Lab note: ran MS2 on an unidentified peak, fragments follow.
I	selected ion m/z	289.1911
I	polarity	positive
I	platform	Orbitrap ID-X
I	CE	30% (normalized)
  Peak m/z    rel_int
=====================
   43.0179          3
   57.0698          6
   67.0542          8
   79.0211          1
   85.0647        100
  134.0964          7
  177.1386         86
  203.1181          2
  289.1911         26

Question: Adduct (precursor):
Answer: [M+H]+
Question: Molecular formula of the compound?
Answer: C17H24N2O2
Question: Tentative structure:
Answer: O=C(C1CCCCO1)N1CCC(Cc2cccnc2)CC1
